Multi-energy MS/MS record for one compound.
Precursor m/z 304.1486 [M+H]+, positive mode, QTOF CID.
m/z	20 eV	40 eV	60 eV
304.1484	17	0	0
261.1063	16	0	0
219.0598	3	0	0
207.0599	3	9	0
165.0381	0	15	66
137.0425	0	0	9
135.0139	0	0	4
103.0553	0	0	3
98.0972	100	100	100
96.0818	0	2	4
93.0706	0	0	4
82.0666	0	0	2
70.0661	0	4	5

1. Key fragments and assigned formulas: 261.1063 C14H17N2OS+, 98.0972 C6H12N+
2. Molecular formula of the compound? C16H21N3OS
3. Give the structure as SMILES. s1c(-c2nnc(CN(C)CC3CC3)o2)cc2c1CCCC2
4. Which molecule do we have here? (cyclopropylmethyl)(methyl){[5-(4,5,6,7-tetrahydro-1-benzothiophen-2-yl)-1,3,4-oxadiazol-2-yl]methyl}amine
